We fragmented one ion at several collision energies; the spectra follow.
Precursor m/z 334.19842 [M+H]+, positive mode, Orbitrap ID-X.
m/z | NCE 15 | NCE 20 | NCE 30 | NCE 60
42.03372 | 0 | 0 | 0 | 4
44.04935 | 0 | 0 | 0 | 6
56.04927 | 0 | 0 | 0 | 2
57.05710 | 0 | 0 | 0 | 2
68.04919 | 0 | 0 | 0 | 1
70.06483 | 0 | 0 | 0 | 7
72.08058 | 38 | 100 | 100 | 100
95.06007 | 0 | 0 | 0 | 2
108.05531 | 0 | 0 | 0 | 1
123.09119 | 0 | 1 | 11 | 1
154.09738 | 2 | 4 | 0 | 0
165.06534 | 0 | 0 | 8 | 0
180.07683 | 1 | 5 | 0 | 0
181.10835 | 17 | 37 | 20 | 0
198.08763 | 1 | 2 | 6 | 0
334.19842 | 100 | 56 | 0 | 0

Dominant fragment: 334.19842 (C15H24N7O2+) at low energy, 72.08058 (C4H10N+) at high energy.
{"fragments": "181.10835 C8H13N4O+, 123.09119 C7H11N2+, 72.08058 C4H10N+", "formula": "C15H23N7O2", "smiles": "Cc1nc(C2CCN(C(=O)Nc3cnn(CCN(C)C)c3)C2)no1", "name": "N-{1-[2-(dimethylamino)ethyl]-1H-pyrazol-4-yl}-3-(5-methyl-1,2,4-oxadiazol-3-yl)pyrrolidine-1-carboxamide"}
